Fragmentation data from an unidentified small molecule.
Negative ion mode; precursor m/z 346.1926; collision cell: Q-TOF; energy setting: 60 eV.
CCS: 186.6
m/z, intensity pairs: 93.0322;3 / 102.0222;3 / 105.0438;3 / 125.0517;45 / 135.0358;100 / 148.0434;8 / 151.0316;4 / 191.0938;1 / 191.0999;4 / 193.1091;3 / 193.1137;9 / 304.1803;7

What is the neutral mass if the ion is [M-H]-? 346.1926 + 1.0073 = 347.1999 Da.
28 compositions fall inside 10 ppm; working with C19H26FN3O2 (-3.0 ppm; RDBE 8).
Breaking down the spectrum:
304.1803 C17H23FN3O-, loss of ketene (C2H2O)
193.1137 C11H14FN2-, loss of C8H11NO2
191.0999 C11H12FN2-, loss of C8H13NO2
151.0316 C7H4FN2O-, loss of C12H21NO
148.0434 C8H5FN2-, loss of C11H20NO2
135.0358 C7H4FN2-, loss of C12H21NO2
125.0517 C6H6FN2-, loss of C13H19NO2
105.0438 C6H5N2-, loss of C13H20FNO2
93.0322 C6H5O-, loss of C13H20FN3O
Annotated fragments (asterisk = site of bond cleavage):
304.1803 *N1CCC(C(=O)Nc2cc(F)ccc2N2CCCCC2)CC1
193.1137 *Nc1cc(F)ccc1N1CCCCC1
191.0999 *Nc1cc(F)ccc1N1CCCCC1
Which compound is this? 1-acetyl-N-[5-fluoro-2-(piperidin-1-yl)phenyl]piperidine-4-carboxamide, C19H26FN3O2, SMILES CC(=O)N1CCC(C(=O)Nc2cc(F)ccc2N2CCCCC2)CC1.
